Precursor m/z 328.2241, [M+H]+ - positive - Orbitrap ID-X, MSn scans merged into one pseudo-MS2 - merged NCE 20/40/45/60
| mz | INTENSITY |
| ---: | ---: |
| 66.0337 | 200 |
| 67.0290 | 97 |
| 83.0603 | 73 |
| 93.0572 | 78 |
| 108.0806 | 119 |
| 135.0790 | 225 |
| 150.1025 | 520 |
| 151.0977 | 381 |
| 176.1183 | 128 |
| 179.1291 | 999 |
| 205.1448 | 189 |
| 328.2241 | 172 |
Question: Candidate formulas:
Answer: C17H25N7 (-1.0 ppm), C9H29N9O2S (+1.0 ppm), C19H28F3N (-1.7 ppm), C16H29N3O4 (+3.1 ppm), C14H31F2N3OS (+3.8 ppm); 7 CHNOPSFCl formulas within 5 ppm
Question: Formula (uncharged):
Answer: C17H25N7
Question: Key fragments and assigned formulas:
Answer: 179.1291 C9H15N4+; 151.0977 C7H11N4+; 150.1025 C8H12N3+
Question: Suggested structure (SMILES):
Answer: CCNc1cc(C)nc(N2CCN(c3ncc(CC)cn3)CC2)n1
